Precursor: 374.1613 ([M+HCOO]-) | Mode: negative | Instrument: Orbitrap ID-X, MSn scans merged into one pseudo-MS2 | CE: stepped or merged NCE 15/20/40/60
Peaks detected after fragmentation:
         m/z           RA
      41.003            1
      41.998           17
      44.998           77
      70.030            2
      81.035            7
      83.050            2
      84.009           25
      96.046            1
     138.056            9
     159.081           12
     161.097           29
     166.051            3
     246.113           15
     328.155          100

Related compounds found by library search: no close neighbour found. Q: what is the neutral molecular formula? C19H23NO4. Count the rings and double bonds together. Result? 9. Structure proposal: Cc1ccc(C(O)CNC(=O)C2(c3ccccc3)CCOCC2)o1.
